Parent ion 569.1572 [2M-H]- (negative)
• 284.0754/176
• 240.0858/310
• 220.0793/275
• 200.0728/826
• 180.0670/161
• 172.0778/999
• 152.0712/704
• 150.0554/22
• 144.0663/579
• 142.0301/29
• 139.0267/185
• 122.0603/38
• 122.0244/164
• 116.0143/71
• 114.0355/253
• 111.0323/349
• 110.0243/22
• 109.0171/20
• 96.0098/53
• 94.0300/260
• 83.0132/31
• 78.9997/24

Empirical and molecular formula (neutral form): C10H14F3NO5
What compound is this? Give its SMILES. O=C(O)CC1COCCN1C(=O)COCC(F)(F)F
Can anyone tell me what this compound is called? 2-{4-[2-(2,2,2-trifluoroethoxy)acetyl]morpholin-3-yl}acetic acid
Which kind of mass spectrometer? Bruker timsTOF Pro 2
Which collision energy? 60 eV
Collision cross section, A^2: 218.7
